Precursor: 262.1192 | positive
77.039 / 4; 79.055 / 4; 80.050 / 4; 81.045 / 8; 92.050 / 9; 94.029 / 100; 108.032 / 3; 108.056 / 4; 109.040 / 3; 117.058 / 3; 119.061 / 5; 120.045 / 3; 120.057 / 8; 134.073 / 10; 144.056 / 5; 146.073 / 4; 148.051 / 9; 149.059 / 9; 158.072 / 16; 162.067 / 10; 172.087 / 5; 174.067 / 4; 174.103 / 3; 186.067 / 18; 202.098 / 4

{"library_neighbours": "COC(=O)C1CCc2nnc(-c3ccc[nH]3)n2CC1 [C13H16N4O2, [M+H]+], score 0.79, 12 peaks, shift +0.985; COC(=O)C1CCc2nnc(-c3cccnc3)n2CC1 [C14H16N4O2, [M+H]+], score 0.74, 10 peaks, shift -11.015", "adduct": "[M+H]+", "neutral_mass": "261.1113", "formula": "C13H15N3O3", "groups": "ester, methoxy, furan", "smiles": "COC(=O)C1CCc2nnc(-c3ccoc3)n2CC1", "name": "methyl 3-(furan-3-yl)-5H,6H,7H,8H,9H-[1,2,4]triazolo[4,3-a]azepine-7-carboxylate", "instrument": "Bruker timsTOF Pro 2", "collision_energy": "60 eV", "ccs": "156.9"}
